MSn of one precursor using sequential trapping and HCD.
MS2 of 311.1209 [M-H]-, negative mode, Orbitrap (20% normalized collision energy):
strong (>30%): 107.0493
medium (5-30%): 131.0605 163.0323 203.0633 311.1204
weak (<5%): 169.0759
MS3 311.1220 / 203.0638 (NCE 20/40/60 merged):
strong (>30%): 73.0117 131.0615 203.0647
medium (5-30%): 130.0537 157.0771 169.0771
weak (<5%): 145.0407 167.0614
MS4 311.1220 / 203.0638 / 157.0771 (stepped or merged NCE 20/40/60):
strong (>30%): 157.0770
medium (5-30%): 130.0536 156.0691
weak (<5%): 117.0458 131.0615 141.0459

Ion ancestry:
C18H19N2OS-, minus C7H8O gives C11H11N2S-, minus CH2S gives C10H9N2-
Q: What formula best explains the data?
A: C18H20N2OS
Q: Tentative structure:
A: Cc1cccc(OCCCSCc2nc3ccccc3[nH]2)c1
